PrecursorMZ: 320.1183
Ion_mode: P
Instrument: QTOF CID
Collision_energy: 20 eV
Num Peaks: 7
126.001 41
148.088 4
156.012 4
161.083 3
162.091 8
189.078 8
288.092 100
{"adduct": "[M+H]+", "formula": "C14H17N5O2S", "groups": "amide; methoxy; piperazine; thiazole", "name": "2-{4-[4-(methoxymethyl)-1,3-thiazole-5-carbonyl]piperazin-1-yl}pyrazine", "smiles": "COCc1ncsc1C(=O)N1CCN(c2cnccn2)CC1"}
